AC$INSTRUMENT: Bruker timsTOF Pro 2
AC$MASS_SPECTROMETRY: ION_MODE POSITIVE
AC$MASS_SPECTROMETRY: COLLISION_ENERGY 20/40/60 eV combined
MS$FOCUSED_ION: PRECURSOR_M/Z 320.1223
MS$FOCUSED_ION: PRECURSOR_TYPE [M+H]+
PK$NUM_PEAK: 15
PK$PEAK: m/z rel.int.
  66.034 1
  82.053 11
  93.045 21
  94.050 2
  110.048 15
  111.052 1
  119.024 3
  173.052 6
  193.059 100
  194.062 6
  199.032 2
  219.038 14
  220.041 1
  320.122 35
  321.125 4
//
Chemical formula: C13H16F3N3O3
Suggested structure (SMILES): CC1(NC(=O)Nc2ccnc(OCC(F)(F)F)c2)CCOC1
Compound: 3-(3-methyloxolan-3-yl)-1-[2-(2,2,2-trifluoroethoxy)pyridin-4-yl]urea
